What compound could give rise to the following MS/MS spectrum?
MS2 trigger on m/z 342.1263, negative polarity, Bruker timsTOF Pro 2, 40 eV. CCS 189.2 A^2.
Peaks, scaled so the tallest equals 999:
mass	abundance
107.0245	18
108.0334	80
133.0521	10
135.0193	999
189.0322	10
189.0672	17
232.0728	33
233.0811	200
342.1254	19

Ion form [M-H]-; neutral M computed as 342.1263 + 1.0073 = 343.1336.
57 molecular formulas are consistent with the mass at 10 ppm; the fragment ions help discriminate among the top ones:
C18H18FN3O3 +1.0 ppm, 100%
C15H19F2N3O4 -2.3 ppm, 100%
C11H15F2N9O2 +5.5 ppm, 100%
On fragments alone C18H18FN3O3 and C15H19F2N3O4 are a draw. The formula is C18H18FN3O3 (+1.0 ppm, RDBE 11).
Major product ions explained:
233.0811 C11H11N3O3-, loss of C7H6F
232.0728 C11H10N3O3-, loss of C7H7F
135.0193 C6H3N2O2-, loss of C12H14FNO
108.0334 C5H4N2O-, loss of C13H13FNO2
Putative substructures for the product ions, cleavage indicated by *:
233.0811 *n1cc(NC(=O)C2CC(=O)N(C)C2)ccc1=O
232.0728 *n1cc(NC(=O)C2CC(=O)N(C)C2)ccc1=O
135.0193 *C(=O)Nc1ccc(=O)n(*)c1
108.0334 *Nc1ccc(=O)n(*)c1
Name: N-{1-[(3-fluorophenyl)methyl]-6-oxo-1,6-dihydropyridin-3-yl}-1-methyl-5-oxopyrrolidine-3-carboxamide; Formula: C18H18FN3O3; SMILES: c1cc(NC(=O)C2CC(=O)N(C)C2)cn(Cc2cccc(F)c2)c1=O
